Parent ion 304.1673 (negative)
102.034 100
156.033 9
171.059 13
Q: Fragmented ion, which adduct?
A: [M+HCOO]-
Q: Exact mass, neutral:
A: 259.1685
Q: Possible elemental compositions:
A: C12H22FN3O2 (-2.0 ppm), C15H21N3O (+2.4 ppm), C13H26NO2P (-3.9 ppm), C10H21F4N3 (+7.5 ppm); 6 CHNOPSFCl formulas within 10 ppm
Q: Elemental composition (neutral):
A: C15H21N3O
Q: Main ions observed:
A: 156.033 C9H4N2O-, 102.034 C7H4N-
Q: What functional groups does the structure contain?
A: nitrile; urea; benzene ring
Q: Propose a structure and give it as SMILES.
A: CCC(C)(C)NC(=O)NC(C)c1cccc(C#N)c1
Q: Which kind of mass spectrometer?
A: Bruker timsTOF Pro 2
Q: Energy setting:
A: 40 eV
Q: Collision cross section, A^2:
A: 176.7
